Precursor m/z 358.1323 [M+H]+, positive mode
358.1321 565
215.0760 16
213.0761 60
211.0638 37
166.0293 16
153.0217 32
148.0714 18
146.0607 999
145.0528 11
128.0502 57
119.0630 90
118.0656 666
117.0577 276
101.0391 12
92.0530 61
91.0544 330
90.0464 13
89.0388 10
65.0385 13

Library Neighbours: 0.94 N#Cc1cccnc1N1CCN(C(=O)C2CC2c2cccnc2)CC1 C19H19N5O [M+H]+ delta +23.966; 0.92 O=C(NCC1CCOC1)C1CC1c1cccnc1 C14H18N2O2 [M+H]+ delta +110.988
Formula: C19H20ClN3O2
Rdbe: 11
Smiles: O=C(Nc1cccc(Cl)c1N1CCOCC1)C1CC1c1cccnc1
Instrument: Bruker timsTOF Pro 2
Collision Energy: stepped 20/40/60 eV
Ccs: 193.9
